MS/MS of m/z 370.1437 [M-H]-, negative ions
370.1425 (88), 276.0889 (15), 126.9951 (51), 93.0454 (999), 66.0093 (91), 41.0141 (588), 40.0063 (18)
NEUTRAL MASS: 371.1513
FORMULA: C19H22ClN5O
CLASS: Benzenoids / Phenol ethers
SMILES: N#CNC(=NCCCCCCOc1ccc(Cl)cc1)Nc1ccncc1
INSTRUMENT: Orbitrap ID-X
COLLISION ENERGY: 30% (normalized)
